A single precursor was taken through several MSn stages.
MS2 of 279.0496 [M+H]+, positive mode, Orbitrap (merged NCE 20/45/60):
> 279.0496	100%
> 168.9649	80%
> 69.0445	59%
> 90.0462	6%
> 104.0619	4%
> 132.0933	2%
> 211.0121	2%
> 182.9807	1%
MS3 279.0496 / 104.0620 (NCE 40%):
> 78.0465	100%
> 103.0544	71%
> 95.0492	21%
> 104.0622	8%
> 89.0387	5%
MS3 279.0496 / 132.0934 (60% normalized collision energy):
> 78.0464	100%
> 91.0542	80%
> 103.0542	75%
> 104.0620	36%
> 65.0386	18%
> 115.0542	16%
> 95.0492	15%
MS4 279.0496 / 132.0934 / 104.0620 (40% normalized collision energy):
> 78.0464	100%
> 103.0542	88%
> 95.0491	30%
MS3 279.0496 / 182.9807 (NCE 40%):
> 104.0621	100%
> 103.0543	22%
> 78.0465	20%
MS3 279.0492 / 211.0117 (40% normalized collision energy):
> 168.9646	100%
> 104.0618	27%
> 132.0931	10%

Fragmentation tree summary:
C13H16BrN2+, minus C5H8BrN2 gives C8H8+
C13H16BrN2+, minus C3H4BrN2 gives C10H12+, minus C2H4 gives C8H8+
C13H16BrN2+, minus C5H8N2 gives C8H8Br+
C13H16BrN2+, minus C3H4N2 gives C10H12Br+
Q: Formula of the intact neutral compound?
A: C13H15BrN2
Q: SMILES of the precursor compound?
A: c1nccn1CCCCc1ccc(Br)cc1
Q: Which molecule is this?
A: Heme Oxygenase-1-IN-1
